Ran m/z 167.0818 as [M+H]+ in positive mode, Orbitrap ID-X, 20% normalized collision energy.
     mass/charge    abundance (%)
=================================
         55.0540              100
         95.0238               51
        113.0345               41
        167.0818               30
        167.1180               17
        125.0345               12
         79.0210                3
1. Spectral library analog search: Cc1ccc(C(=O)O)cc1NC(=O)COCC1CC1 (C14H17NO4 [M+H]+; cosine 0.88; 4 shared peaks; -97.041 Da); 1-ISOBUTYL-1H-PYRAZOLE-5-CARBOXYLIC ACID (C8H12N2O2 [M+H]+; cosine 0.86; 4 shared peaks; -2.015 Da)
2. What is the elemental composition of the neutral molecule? C8H10N2O2
3. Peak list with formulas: 125.0345 C5H5N2O2+, 113.0345 C4H5N2O2+, 95.0238 C4H3N2O+, 55.0540 C4H7+
4. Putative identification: 1-(cyclopropylmethyl)-1H-pyrazole-5-carboxylic acid
5. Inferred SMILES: O=C(O)c1ccnn1CC1CC1
